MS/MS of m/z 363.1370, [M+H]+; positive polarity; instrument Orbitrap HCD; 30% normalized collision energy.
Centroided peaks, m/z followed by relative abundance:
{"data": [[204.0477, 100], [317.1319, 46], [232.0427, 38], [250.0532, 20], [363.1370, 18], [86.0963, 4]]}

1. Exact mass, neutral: 362.1300
2. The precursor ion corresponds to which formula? C18H23N2O4S+
3. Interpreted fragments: 317.1319 C17H21N2O2S+; 232.0427 C12H10NO2S+; 204.0477 C11H10NOS+; 86.0963 C5H12N+
4. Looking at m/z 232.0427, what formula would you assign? C12H10NO2S+
5. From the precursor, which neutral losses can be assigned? CH2O2 (formic acid (or H2O + CO)) to 317.1319
6. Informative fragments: 86.0963 = leucine/isoleucine immonium
7. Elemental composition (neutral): C18H22N2O4S
8. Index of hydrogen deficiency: 9
9. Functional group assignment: carboxylic acid, amide, methoxy, benzene ring, thiazole
10. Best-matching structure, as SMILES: C(C(=O)NC(CC(C)C)C(=O)O)c1csc(-c2ccccc2OC)n1
